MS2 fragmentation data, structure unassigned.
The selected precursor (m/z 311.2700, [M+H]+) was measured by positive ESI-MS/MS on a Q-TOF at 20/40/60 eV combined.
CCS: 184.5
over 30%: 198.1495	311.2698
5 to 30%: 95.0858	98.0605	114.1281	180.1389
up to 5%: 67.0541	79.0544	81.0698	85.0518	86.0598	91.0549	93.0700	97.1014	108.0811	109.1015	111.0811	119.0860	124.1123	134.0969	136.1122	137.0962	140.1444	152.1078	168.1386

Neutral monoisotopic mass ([M+H]+): 311.2700 - 1.0073 = 310.2627 Da
Against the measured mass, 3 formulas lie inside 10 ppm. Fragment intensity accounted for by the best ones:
C18H34N2O2 +2.2 ppm, 92%
C11H31FN8O +7.2 ppm, 8%
C13H32F2N6 -9.4 ppm, 8%
Peak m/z 198.1495 is consistent with C11H20NO2+, a subformula of C18H34N2O2 but not of C13H32F2N6.
Record: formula C18H34N2O2; mass accuracy +2.2 ppm; RDBE 3; chosen by fragment support.
Which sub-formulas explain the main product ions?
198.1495 C11H20NO2+, loss of C7H15N
180.1389 C11H18NO+, loss of C7H17NO
140.1444 C9H18N+, loss of C9H17NO2
114.1281 C7H16N+, loss of C11H19NO2
98.0605 C5H8NO+, loss of C13H27NO
95.0858 C7H11+, loss of C11H24N2O2
67.0541 C5H7+, loss of C13H28N2O2
Substructure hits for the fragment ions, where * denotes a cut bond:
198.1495 *CCNC(=O)CCCC1CCOCC1
140.1444 *CCN1CCCC(C)(C)C1
114.1281 *N1CCCC(C)(C)C1
95.0858 *CCCC(C)(C)C*
Everything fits N(CCN1CCCC(C)(C)C1)C(=O)CCCC1CCOCC1, a C18H34N2O2 molecule.
